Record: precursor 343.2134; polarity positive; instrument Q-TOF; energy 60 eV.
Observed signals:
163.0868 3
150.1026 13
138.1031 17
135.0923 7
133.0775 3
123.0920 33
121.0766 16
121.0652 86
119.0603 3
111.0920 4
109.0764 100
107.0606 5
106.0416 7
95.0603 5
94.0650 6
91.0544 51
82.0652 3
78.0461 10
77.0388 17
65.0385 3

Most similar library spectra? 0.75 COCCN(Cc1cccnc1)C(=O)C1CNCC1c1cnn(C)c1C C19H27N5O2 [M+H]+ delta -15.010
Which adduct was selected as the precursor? [M+H]+
Candidate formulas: C12H26N10S (-0.4 ppm), C19H26N4O2 (+1.6 ppm), C17H31N2O3P (-3.2 ppm), C16H32F2O3S (+6.1 ppm); 33 CHNOPSFCl formulas within 10 ppm
Provide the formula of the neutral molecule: C19H26N4O2
Precursor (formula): C19H27N4O2+
Which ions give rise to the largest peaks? 121.0652 C8H9O+, 109.0764 C6H9N2+, 91.0544 C7H7+
Structural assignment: COc1cccc(CN(C)C(=O)C2CNCC2c2cnn(C)c2C)c1
